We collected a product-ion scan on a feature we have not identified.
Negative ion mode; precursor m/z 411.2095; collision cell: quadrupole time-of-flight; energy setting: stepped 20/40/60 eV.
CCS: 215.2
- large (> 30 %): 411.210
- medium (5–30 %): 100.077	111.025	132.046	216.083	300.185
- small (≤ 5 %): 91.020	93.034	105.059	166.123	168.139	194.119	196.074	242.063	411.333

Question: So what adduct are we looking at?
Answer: [M-H]-
Question: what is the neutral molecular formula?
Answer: C24H29FN2O3
Question: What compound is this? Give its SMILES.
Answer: CC(C)(C)C(=O)N1CCC(C(=O)Nc2cccc(COc3cccc(F)c3)c2)CC1
Question: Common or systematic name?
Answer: 1-(2,2-dimethylpropanoyl)-N-{3-[(3-fluorophenoxy)methyl]phenyl}piperidine-4-carboxamide
